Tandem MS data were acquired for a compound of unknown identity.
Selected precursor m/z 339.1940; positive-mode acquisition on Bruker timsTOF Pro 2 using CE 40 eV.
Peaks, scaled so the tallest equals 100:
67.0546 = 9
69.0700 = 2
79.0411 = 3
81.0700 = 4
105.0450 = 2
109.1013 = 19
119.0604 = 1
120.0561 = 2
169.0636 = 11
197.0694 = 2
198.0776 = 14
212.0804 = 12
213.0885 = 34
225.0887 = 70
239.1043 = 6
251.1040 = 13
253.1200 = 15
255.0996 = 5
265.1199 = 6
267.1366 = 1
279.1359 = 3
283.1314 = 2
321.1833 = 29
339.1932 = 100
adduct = [M+H]+
neutral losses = H2O (water) to 321.1833
formula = C18H22N6O
smiles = CC1(C)CCCC(CNc2ccc3nnc(-c4ccncc4)n3n2)O1
